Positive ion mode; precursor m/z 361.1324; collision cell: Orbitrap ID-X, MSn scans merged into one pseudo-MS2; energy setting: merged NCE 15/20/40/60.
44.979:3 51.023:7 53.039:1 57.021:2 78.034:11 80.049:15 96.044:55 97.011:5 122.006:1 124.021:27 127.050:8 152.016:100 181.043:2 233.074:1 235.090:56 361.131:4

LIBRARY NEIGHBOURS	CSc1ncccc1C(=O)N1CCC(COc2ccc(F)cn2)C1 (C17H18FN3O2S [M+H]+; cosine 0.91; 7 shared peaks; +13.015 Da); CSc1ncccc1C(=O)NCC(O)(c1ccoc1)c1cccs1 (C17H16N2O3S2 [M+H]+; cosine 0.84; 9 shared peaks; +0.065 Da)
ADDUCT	[M+H]+
NEUTRAL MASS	360.1256
FORMULA	C17H20N4O3S
FRAGMENTS	235.090 C12H15N2OS+, 152.016 C7H6NOS+, 127.050 C5H7N2O2+, 124.021 C6H6NS+, 96.044 C5H6NO+, 80.049 C5H6N+, 78.034 C5H4N+, 51.023 C4H3+
GROUPS	amide, methoxy, thioether, pyridine, piperidine, pyrimidine
SMILES	COc1cnc(OC2CCN(C(=O)c3cccnc3SC)CC2)nc1
